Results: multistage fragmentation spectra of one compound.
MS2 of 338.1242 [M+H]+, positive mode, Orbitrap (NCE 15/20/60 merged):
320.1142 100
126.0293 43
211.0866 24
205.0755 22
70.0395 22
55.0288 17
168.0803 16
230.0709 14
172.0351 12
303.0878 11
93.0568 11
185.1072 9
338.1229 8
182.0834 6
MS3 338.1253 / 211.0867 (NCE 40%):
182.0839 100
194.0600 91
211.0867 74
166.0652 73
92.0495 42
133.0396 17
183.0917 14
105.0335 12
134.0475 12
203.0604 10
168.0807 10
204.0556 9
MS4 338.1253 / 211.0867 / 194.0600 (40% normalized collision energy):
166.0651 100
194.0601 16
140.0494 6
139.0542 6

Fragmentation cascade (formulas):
C17H16N5O3+, minus C4H5N3O2 gives C13H11N2O+, minus H3N gives C13H8NO+
{"formula": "C17H15N5O3", "smiles": "Nc1c(C(=O)Nc2ccccc2Nc2ccccc2)[nH]c(=O)[nH]c1=O"}
